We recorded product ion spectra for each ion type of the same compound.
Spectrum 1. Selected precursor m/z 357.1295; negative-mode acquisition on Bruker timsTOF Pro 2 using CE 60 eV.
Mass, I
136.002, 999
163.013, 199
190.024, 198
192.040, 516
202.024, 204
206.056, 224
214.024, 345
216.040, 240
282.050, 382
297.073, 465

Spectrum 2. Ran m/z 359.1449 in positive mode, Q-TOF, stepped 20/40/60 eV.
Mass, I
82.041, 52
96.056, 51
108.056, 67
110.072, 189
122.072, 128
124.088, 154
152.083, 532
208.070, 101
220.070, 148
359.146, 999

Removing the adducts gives 358.1368 from 357.1295 as [M-H]-; 358.1376 from 359.1449 as [M+H]+.
1. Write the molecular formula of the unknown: C14H17F3N6O2
2. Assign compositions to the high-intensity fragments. from the [M+H]+ precursor, 220.070 C8H9F3N3O+; 208.070 C7H9F3N3O+
3. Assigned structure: COc1cc(C(F)(F)F)nc(N(C)CC2OCCC2c2ncn[nH]2)n1
